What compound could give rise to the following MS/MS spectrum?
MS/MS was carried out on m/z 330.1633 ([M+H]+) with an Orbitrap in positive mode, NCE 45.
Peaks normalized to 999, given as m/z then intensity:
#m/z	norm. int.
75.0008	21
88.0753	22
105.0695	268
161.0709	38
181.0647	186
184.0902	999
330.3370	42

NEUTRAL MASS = 329.1562
PRECURSOR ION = C18H24N3OS+
FORMULA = C18H23N3OS
SMILES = CC(CC(=O)Nc1nnc(C2CCCCC2)s1)c1ccccc1
